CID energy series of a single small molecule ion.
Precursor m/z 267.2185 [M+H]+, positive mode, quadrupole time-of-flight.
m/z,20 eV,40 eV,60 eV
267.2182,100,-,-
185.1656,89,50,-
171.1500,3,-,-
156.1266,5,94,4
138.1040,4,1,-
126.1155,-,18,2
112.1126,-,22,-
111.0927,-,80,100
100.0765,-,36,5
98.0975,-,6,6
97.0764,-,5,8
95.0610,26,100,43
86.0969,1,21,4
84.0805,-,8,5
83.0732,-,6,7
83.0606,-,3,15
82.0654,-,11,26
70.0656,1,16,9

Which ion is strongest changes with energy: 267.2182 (C14H27N4O+) at the low end, 111.0927 (C6H11N2+) at the high end.
Annotate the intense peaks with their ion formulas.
185.1656 C10H21N2O+, 156.1266 C8H16N2O+, 126.1155 C7H14N2+, 112.1126 C7H14N+, 111.0927 C6H11N2+, 100.0765 C5H10NO+, 95.0610 C5H7N2+, 86.0969 C5H12N+
What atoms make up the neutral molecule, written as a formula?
C14H26N4O
Output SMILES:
CCC1CN(Cc2nccn2C)CCN1CC(C)O
